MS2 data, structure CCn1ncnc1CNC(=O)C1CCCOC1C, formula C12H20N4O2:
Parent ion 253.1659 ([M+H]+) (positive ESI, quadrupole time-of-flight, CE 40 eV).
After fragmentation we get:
0-5% | 79.055,81.070
5-30% | 70.041,82.041
30-100% | 98.072,99.081,110.072,127.099
CCS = 158.0
